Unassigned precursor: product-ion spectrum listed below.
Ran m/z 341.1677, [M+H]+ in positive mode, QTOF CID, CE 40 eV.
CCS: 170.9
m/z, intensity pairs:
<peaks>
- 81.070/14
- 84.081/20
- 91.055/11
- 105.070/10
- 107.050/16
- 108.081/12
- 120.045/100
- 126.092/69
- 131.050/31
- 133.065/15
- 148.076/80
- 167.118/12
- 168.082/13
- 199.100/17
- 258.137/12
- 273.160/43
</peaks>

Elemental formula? C17H22F2N2O3. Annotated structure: CCOc1ccccc1C(F)(F)C(=O)N1CCCC(CC(N)=O)C1.
